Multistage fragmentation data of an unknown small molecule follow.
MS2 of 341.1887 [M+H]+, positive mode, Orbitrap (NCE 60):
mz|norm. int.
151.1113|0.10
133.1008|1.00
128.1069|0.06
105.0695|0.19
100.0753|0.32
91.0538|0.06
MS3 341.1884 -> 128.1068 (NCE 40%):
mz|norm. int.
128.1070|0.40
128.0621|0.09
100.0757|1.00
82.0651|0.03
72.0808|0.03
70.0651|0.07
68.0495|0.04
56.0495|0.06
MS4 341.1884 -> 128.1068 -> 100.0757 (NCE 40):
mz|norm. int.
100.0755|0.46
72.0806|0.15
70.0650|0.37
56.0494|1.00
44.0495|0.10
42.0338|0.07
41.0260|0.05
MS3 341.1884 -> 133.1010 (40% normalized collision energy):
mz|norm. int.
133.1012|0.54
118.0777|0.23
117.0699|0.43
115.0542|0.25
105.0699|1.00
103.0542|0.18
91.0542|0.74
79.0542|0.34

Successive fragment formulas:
C17H29N2O3S+ -(C10H15NO2S)-> C7H14NO+ -(C2H4)-> C5H10NO+
C17H29N2O3S+ -(C7H16N2O3S)-> C10H13+
1. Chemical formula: C17H28N2O3S
2. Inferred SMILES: Cc1cc(C)c(C)c(S(=O)(=O)NCCCN2CCOCC2)c1C
